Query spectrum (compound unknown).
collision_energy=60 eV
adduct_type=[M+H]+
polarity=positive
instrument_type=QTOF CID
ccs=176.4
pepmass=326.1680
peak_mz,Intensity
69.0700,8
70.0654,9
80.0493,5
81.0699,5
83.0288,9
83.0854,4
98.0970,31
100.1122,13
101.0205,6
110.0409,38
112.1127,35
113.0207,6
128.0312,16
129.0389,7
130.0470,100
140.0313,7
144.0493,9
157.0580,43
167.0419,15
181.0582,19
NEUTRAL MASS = 325.1602
PRECURSOR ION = C16H22F2N3O2+
FRAGMENTS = 181.0582 C9H7F2N2+, 157.0580 C7H7F2N2+, 130.0470 C6H6F2N+, 112.1127 C7H14N+, 98.0970 C6H12N+
FORMULA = C16H21F2N3O2
RDBE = 7
GROUPS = amide, aniline nitrogen, benzene ring, piperidine, aryl fluoride
SMILES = CC(=O)Nc1cc(F)c(F)cc1NCC(=O)N1CCCC(C)C1
